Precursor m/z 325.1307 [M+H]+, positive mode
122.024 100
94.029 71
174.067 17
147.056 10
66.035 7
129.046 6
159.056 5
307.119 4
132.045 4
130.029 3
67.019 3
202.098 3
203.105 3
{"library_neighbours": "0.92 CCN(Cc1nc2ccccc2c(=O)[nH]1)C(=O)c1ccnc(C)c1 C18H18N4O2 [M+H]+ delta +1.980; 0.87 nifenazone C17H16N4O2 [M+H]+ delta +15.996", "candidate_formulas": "C16H21ClN2O3 (-2.0 ppm), C17H16N4O3 (+3.7 ppm), C15H13FN8 (-4.0 ppm), C15H26Cl2O3 (-7.6 ppm), C14H18ClFN6 (-9.6 ppm); 47 CHNOPSFCl formulas within 10 ppm", "formula": "C17H16N4O3", "smiles": "CCN(Cc1nc2ccccc2c(=O)[nH]1)C(=O)c1cc[nH]c(=O)c1", "instrument": "Bruker timsTOF Pro 2", "collision_energy": "40 eV"}
